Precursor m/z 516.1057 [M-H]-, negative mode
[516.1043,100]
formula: C25H14F7N5
instrument: Orbitrap ID-X
collision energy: NCE 20%
